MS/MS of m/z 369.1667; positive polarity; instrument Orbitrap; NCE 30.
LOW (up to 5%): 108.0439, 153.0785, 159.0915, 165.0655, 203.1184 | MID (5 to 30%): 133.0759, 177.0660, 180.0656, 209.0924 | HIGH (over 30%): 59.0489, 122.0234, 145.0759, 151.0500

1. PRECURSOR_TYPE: [M+H]+
2. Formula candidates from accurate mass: C18H20N6O3 (-0.7 ppm), C15H29O8P (-1.6 ppm), C13H29ClN6S2 (+2.9 ppm), C15H21FN6O4 (-3.8 ppm), C17H33ClO2S2 (-4.4 ppm); 40 CHNOPSFCl formulas within 5 ppm
3. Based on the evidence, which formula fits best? C18H20N6O3
4. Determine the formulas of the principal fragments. 209.0924 C10H13N2O3+; 180.0656 C9H10NO3+; 177.0660 C9H9N2O2+; 151.0500 C7H7N2O2+; 133.0759 C8H9N2+; 122.0234 C6H4NO2+; 108.0439 C6H6NO+; 59.0489 C3H7O+
5. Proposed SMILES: COCCOc1cc(C(=O)NCc2nnnn2-c2ccc(C)cc2)ccn1
